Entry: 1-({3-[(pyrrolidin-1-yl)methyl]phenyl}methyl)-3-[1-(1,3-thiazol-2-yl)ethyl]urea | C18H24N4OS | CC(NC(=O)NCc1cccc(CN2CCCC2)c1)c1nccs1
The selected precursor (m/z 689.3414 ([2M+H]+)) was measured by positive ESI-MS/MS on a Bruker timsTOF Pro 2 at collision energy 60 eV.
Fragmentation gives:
|Ion m/z|Intensity|annotation|
|---:|---:|---:|
|112.0224|100|C5H6NS+|
|129.0495|77|C5H9N2S+|
|217.1338|73|C13H17N2O+|
|105.0707|14|C8H9+|
|155.0283|14|C6H7N2OS+|
|191.1575|11||
